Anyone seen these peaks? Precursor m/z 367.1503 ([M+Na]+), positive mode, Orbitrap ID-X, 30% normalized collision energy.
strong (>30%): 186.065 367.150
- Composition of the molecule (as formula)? C20H24O5
